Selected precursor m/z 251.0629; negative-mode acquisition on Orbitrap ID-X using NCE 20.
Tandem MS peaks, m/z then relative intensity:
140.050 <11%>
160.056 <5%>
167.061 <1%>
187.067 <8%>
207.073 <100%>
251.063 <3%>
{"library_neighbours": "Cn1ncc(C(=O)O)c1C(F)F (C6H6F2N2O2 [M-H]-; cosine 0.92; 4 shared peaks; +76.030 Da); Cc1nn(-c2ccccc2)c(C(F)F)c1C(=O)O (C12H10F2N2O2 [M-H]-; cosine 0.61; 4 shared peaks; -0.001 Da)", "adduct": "[M-H]-", "neutral_mass": "252.0710", "formula": "C12H10F2N2O2", "groups": "carboxylic acid, benzene ring, pyrazole", "smiles": "Cc1ccccc1-n1ncc(C(=O)O)c1C(F)F"}
